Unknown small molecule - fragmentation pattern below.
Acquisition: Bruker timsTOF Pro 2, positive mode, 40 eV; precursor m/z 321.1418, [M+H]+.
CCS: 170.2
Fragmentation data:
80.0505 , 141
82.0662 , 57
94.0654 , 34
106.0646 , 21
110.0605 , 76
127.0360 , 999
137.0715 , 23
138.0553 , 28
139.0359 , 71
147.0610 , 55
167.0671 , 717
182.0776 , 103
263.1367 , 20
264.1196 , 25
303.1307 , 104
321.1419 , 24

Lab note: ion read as [M+H]+, so M = 321.1418 - 1.0073 = 320.1345 Da.
47 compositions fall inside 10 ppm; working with C17H18F2N2O2 (+2.8 ppm; RDBE 9).
Interpretation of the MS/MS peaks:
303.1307 C17H17F2N2O+, loss of water (H2O)
182.0776 C10H10F2N+, loss of C7H9NO2
167.0671 C10H9F2+, loss of C7H10N2O2
139.0359 C8H5F2+, loss of C9H14N2O2
127.0360 C7H5F2+, loss of C10H14N2O2
110.0605 C6H8NO+, loss of C11H11F2NO
94.0654 C6H8N+, loss of C11H11F2NO2
82.0662 C5H8N+, loss of C12H11F2NO2
Structural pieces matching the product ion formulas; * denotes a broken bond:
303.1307 *CCC(C#N)(CC*)C(=O)N1CCC(c2c(F)cccc2F)C1
182.0776 *N1CCC(c2c(F)cccc2F)C1
167.0671 *CCC(C*)c1c(F)cccc1F
127.0360 *C(*)c1c(F)cccc1F
Name: 4-[3-(2,6-difluorophenyl)pyrrolidine-1-carbonyl]oxane-4-carbonitrile; Formula: C17H18F2N2O2; SMILES: N#CC1(C(=O)N2CCC(c3c(F)cccc3F)C2)CCOCC1
